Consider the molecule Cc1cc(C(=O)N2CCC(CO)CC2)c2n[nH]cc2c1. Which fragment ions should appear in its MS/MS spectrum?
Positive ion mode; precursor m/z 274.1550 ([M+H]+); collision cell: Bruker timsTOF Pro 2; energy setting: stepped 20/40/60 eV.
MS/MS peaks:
77.0398/11% "C6H5+"; 98.0973/3% "C6H12N+"; 104.0502/24% "C7H6N+"; 131.0613/14% "C8H7N2+"; 159.0566/100% "C9H7N2O+"; 274.1554/16% "C15H20N3O2+"
